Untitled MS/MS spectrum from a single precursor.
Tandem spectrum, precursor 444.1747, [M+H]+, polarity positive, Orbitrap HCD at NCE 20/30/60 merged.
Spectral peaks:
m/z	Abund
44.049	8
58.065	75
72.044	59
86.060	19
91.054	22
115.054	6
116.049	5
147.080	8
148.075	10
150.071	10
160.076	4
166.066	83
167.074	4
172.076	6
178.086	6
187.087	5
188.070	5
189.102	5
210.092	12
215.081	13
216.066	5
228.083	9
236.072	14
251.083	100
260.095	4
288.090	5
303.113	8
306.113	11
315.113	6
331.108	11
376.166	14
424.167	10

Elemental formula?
C23H23F2N3O4
Substructures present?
amide; methoxy; benzene ring
Compound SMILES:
COc1cccc(C2(c3noc(C(F)(F)c4ccccc4OCC(=O)N(C)C)n3)CC2)c1
